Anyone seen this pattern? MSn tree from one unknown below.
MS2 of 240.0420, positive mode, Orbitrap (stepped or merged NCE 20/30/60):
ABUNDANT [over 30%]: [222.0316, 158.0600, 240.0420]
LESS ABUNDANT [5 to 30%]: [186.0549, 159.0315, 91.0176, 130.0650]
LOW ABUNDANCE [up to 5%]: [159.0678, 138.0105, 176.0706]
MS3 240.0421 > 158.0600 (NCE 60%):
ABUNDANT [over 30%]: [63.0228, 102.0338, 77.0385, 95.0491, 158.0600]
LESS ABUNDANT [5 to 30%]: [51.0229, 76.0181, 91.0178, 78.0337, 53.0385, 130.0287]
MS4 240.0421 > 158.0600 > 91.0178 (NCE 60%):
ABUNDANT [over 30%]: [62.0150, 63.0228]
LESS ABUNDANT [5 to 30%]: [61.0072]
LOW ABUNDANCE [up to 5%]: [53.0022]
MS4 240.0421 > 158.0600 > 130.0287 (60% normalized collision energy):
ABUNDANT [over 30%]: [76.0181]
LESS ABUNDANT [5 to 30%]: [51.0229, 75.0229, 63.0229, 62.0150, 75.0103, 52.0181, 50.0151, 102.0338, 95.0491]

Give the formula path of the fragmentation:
C11H11ClNO3+ -(CH3ClO2)-> C10H8NO+ -(C4H5N)-> C6H3O+
C11H11ClNO3+ -(CH3ClO2)-> C10H8NO+ -(C2H4)-> C8H4NO+
adduct: [M+H]+
formula: C11H10ClNO3
smiles: O=C(O)c1ccc(Cl)c(N2CCCC2=O)c1
